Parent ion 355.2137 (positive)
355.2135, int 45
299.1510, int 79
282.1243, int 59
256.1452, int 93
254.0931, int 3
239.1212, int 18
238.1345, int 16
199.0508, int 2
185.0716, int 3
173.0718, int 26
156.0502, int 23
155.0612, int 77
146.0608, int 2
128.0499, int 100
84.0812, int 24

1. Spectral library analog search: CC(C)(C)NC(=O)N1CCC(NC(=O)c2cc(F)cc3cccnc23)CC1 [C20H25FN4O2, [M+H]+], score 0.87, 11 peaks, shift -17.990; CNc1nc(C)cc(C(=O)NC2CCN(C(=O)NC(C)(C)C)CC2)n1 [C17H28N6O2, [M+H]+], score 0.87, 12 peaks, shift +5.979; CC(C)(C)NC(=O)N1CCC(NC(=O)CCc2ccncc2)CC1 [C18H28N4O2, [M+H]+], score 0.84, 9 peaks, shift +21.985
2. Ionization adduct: [M+H]+
3. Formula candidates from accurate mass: C20H26N4O2 (+2.4 ppm), C16H32ClFN2O3 (-6.0 ppm), C18H25F3N4 (+9.3 ppm); 38 CHNOPSFCl formulas within 10 ppm
4. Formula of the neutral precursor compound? C20H26N4O2
5. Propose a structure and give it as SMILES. CC(C)(C)NC(=O)N1CCC(NC(=O)c2nccc3ccccc23)CC1
6. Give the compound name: N-[1-(tert-butylcarbamoyl)piperidin-4-yl]isoquinoline-1-carboxamide
7. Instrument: Bruker timsTOF Pro 2
8. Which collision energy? stepped 20/40/60 eV
9. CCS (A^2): 183.8
